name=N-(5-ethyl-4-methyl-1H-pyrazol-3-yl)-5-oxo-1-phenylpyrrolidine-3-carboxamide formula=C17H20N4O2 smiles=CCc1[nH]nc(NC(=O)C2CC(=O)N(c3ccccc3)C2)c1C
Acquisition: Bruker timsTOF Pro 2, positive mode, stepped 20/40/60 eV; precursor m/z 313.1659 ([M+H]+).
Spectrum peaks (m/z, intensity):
mz,intensity,formula
77.0389,12,C6H5+
106.0655,58,C7H8N+
126.1030,19,C6H12N3+
162.1031,46,C9H12N3+
180.1135,38,C9H14N3O+
208.1086,100,C10H14N3O2+
313.1664,17,C17H21N4O2+
Ion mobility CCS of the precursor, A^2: 177.3
